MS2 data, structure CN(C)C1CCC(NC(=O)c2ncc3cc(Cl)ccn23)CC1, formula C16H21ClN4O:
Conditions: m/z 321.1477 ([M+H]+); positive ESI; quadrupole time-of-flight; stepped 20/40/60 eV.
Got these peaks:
strong (>30%): 151.0066 179.0016 276.0902
medium (5-30%): 79.0554 81.0708 116.0375 123.9956 126.1285 196.0282 321.1488
weak (<5%): 197.0126
